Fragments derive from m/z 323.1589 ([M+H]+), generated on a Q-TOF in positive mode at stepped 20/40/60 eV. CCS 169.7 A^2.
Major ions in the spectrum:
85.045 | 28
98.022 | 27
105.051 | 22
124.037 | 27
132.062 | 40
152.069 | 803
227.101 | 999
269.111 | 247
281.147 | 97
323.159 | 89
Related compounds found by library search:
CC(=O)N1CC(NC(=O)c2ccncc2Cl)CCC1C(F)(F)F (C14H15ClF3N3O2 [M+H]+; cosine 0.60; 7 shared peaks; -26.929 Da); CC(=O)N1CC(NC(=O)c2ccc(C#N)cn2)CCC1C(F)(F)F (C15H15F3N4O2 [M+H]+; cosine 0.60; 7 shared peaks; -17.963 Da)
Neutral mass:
322.1504
Formula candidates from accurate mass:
C9H19FN8O4 (+0.9 ppm), C14H21F3N2O3 (+3.7 ppm), C19H24ClFO (+5.1 ppm), C12H26N4O2S2 (+5.9 ppm), C9H19F5N6O (-7.5 ppm); 41 CHNOPSFCl formulas within 10 ppm
Which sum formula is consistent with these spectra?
C14H21F3N2O3
Write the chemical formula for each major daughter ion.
269.111 C10H16F3N2O3+; 227.101 C8H14F3N2O2+; 152.069 C6H9F3N+
Substructure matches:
amide; piperidine; trifluoromethyl
Assigned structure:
CC(=O)N1CC(NC(=O)COCC2CC2)CCC1C(F)(F)F
